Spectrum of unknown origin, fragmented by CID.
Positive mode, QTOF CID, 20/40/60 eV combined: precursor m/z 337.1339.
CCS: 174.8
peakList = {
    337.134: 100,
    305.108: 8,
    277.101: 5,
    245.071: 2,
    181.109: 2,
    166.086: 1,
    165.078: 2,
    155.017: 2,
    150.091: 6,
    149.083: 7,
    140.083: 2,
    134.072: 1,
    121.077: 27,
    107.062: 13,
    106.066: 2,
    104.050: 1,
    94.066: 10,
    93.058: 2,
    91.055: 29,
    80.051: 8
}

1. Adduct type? [M+H]+
2. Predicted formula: C15H20N4O3S
3. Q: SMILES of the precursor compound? COC1CN(S(=O)(=O)c2ccccc2C)CC1c1cn(C)nn1
4. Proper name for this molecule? 4-[(3S,4S)-4-methoxy-1-(2-methylbenzenesulfonyl)pyrrolidin-3-yl]-1-methyl-1H-1,2,3-triazole
